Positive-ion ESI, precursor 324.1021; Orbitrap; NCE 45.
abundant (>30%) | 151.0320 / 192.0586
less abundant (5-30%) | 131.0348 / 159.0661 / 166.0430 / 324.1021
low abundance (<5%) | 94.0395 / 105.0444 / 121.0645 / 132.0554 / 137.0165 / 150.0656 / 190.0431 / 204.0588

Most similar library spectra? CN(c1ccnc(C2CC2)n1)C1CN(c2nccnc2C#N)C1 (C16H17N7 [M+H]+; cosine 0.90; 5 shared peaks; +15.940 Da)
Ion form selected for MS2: [M+H]+
Empirical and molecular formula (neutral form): C15H13N7S
SMILES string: CN(c1ncnc2ccsc12)C1CN(c2nccnc2C#N)C1
